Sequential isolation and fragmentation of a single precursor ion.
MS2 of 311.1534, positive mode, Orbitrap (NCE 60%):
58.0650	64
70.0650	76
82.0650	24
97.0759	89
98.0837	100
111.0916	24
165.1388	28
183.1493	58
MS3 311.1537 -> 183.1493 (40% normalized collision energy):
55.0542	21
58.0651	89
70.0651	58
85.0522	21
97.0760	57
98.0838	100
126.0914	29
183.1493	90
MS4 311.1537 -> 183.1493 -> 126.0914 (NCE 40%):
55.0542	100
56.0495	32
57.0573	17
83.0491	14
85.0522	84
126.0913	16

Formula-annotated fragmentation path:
C14H23N4O2S+ -(C4H4N2OS)-> C10H19N2O+ -(C3H7N)-> C7H12NO+
1. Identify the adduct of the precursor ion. [M+H]+
2. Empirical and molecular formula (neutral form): C14H22N4O2S
3. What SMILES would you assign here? O=C(CN1CCN(CC(O)C2CC2)CC1)Nc1nccs1
